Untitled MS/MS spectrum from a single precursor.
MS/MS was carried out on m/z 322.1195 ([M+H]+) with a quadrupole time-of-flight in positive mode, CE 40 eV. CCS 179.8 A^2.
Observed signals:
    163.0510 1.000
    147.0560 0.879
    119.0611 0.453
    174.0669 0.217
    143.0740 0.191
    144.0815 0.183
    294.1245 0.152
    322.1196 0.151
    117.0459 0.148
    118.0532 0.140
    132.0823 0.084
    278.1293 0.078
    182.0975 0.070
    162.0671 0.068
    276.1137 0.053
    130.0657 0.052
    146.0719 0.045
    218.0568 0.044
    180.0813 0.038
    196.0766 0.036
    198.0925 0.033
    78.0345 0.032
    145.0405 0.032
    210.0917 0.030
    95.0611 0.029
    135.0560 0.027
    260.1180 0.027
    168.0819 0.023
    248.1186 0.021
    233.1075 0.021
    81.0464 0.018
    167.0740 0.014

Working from [M+H]+: M = 322.1195 - 1.0073 = 321.1122 Da.
Mass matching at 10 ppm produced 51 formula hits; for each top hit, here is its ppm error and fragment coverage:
C15H16FN3O4 -0.8 ppm, 97%
C9H17FN7O3P +2.4 ppm, 94%
C18H15N3O3 +2.7 ppm, 98%
C12H16N7O2P +6.0 ppm, 99%
C11H12FN9O2 +7.6 ppm, 99%
Parsimony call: C18H15N3O3 (+2.7 ppm, RDBE 13) beats C12H16N7O2P, which covers the fragments equally but needs more heteroatom kinds.
Identify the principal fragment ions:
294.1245 C17H16N3O2+, loss of carbon monoxide (CO)
174.0669 C9H8N3O+, loss of C9H8O2
147.0560 C8H7N2O+, loss of C10H9NO2
144.0815 C10H10N+, loss of C8H6N2O3
143.0740 C10H9N+, loss of C8H7N2O3
119.0611 C7H7N2+, loss of C11H9NO3
117.0459 C7H5N2+, loss of C11H11NO3
Matched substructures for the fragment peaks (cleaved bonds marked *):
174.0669 *CN(*)C(=O)c1ccc2nccn2c1
147.0560 *C(=O)c1ccc2nccn2c1
119.0611 *c1ccc2nccn2c1
117.0459 *c1ccc2nccn2c1
Matched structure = 2-{imidazo[1,2-a]pyridine-6-carbonyl}-1,2,3,4-tetrahydroisoquinoline-3-carboxylic acid, C18H15N3O3, n12ccnc1ccc(C(=O)N1Cc3ccccc3CC1C(=O)O)c2
